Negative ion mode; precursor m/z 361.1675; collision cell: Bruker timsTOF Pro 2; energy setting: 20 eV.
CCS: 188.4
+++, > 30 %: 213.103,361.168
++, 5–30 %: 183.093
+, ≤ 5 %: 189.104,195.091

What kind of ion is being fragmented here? [M-H]-. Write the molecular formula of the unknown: C21H22N4O2. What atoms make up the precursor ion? C21H21N4O2-. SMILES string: Cc1cncc(CNC(=O)C2CCOC2c2cnn(-c3ccccc3)c2)c1.
